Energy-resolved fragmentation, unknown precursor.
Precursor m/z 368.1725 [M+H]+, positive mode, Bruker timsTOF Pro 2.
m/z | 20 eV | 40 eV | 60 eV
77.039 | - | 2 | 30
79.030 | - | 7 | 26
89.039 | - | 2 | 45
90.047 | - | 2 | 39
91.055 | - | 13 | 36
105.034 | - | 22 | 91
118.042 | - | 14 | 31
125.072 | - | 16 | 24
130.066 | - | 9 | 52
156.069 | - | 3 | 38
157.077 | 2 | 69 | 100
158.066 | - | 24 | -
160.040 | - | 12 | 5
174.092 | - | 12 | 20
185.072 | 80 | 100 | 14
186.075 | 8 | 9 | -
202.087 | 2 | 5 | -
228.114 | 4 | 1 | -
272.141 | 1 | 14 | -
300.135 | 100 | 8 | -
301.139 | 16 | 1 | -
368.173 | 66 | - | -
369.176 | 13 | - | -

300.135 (C16H18N3O3+) rules the low-energy spectrum, and 157.077 (C10H9N2+) rules the high-energy one.
{"fragments": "300.135 C16H18N3O3+, 272.141 C15H18N3O2+, 185.072 C11H9N2O+, 174.092 C11H12NO+, 160.040 C9H6NO2+, 157.077 C10H9N2+, 156.069 C10H8N2+, 130.066 C9H8N+", "formula": "C19H21N5O3", "smiles": "CCc1nnc(C2CN(C(=O)c3ccc(Cn4cccn4)cc3)CCO2)o1"}
